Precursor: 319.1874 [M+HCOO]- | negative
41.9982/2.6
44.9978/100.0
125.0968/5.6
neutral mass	274.1893
formula	C13H26N2O4
name	Adelmidrol
smiles	C(CCCCCCC(=O)NCCO)C(=O)NCCO
instrument	Orbitrap ID-X
collision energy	60% (normalized)
